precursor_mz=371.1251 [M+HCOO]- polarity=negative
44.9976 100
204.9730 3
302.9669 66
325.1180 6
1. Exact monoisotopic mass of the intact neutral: 326.1267
2. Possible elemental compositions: C18H18N2O4 (+0.7 ppm), C13H19ClN6O2 (+3.4 ppm), C17H23ClO4 (-4.9 ppm); 26 CHNOPSFCl formulas within 5 ppm
3. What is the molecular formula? C18H18N2O4
4. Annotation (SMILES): COc1ccc(CNC(=O)NCc2ccc(-c3ccco3)o2)cc1
5. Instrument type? Orbitrap ID-X
6. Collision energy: NCE 20%
